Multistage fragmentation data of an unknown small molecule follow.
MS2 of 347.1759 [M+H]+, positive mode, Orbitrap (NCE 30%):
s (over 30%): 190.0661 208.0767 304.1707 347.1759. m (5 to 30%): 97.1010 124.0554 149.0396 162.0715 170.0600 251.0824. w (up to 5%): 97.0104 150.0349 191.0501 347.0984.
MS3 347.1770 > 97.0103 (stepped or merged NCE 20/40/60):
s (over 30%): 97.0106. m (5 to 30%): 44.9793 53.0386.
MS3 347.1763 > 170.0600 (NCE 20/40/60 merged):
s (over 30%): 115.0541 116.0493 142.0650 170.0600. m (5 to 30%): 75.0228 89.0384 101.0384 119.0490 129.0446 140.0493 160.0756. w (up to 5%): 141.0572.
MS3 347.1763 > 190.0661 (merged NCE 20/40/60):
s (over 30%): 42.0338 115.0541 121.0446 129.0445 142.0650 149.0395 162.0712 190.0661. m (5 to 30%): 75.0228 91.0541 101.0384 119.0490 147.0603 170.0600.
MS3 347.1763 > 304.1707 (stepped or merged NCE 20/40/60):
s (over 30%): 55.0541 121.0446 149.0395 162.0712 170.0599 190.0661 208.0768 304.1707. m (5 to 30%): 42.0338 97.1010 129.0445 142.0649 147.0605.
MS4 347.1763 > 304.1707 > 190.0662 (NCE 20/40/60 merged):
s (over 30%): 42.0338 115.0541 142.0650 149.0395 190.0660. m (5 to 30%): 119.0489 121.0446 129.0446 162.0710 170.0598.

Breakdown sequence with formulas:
C19H24FN2O3+ -(C8H16FNO2)-> C11H8NO+
C19H24FN2O3+ -(C8H15NO2)-> C11H9FNO+
C19H24FN2O3+ -(CHNO)-> C18H23FNO2+ -(C7H14O)-> C11H9FNO+
1. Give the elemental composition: C19H23FN2O3
2. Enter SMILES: CC1=C(C(=O)OCC2CCCCC2)C(c2ccccc2F)NC(=O)N1
